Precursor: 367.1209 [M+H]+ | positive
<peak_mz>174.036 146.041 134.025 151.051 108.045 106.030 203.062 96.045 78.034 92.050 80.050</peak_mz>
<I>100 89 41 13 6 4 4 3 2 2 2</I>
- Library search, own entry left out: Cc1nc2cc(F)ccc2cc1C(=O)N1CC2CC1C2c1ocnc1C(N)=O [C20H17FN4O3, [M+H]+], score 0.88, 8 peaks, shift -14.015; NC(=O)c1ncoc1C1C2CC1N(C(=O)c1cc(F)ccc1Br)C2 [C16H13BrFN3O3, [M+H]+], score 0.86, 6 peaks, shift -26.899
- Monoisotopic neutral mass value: 366.1128
- Which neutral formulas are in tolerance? C13H21Cl2FN6O (-0.5 ppm), C19H15FN4O3 (+2.2 ppm), C19H20F2O3S (+9.6 ppm); 120 CHNOPSFCl formulas within 10 ppm
- Give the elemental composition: C19H15FN4O3
- Fragment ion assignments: 203.062 C11H8FN2O+; 174.036 C10H5FNO+; 146.041 C9H5FN+
- Canonical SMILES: NC(=O)c1ncoc1C1C2CC1N(C(=O)c1cnc3ccc(F)cc3c1)C2
- MS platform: Bruker timsTOF Pro 2
- CE: 40 eV
- Collision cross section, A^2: 181.4
